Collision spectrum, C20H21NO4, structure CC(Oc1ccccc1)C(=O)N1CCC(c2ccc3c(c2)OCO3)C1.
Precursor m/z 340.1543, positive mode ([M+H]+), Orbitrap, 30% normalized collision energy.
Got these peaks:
(56.049,5)
(70.065,17)
(86.060,4)
(93.070,4)
(117.070,20)
(121.065,88)
(145.065,9)
(148.052,28)
(149.060,8)
(162.067,8)
(174.068,15)
(175.075,42)
(190.086,15)
(191.094,9)
(192.102,58)
(218.118,83)
(246.112,19)
(247.120,100)
(340.154,37)
